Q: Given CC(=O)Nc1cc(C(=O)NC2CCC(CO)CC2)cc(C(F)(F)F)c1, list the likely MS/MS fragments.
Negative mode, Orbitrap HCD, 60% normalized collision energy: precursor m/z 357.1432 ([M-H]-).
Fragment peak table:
41.9981 15 CNO-
160.0374 100 C7H5F3N-
202.0479 18
203.0433 2 C8H6F3N2O-
